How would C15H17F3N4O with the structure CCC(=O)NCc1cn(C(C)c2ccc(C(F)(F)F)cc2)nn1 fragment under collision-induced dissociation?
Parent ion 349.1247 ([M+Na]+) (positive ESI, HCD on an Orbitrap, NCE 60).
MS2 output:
Tall, above 30% of base peak: 68.0492 81.0696 86.0598 91.0539 138.1024 150.1023 167.1292
